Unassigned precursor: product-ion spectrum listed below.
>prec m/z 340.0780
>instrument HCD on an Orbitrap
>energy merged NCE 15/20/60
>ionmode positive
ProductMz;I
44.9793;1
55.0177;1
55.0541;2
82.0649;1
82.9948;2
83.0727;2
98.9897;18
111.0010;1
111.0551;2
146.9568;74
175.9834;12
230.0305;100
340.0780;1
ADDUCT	[M+H]+
FORMULA	C14H17N3O3S2
SMILES	Cc1ccc(OC2CCCN(S(=O)(=O)c3cccs3)C2)nn1
